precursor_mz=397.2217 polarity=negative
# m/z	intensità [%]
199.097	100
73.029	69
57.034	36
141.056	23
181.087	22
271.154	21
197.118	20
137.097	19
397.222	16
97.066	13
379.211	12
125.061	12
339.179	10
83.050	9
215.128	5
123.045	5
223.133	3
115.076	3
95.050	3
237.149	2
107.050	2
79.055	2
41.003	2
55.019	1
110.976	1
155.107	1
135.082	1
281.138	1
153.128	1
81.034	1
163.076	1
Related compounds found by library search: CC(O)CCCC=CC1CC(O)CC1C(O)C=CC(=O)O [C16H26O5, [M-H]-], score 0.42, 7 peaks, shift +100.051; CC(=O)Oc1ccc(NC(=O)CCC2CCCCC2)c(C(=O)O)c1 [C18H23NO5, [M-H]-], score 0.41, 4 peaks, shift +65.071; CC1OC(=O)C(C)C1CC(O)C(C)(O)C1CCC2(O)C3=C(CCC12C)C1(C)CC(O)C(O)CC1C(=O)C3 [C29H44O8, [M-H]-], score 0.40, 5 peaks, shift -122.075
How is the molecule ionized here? [M-H]-
Formula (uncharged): C21H34O7
Major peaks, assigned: 199.097 C10H15O4-; 181.087 C10H13O3-; 141.056 C7H9O3-; 73.029 C3H5O2-; 57.034 C3H5O-
What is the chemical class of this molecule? Carboxylic acids and derivatives / Dicarboxylic acids and derivatives
Structural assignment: CCC(CC1CCC(C(C)C(=O)O)O1)OC(=O)C(C)C1CCC(CC(C)=O)O1
Instrument: Orbitrap ID-X
Energy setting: merged NCE 20/30/60
